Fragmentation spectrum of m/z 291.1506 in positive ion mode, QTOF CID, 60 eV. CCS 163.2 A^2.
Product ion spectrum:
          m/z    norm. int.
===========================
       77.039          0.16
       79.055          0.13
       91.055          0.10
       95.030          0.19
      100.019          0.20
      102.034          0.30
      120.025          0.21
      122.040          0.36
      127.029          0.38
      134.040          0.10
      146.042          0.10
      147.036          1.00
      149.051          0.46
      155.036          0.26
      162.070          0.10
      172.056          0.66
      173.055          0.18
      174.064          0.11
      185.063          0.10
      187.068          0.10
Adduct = [M+H]+
Formula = C16H19FN2O2
Smiles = N#Cc1c(F)cccc1N1CCCC1C1COCCC1O
Name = 2-fluoro-6-[2-(4-hydroxyoxan-3-yl)pyrrolidin-1-yl]benzonitrile
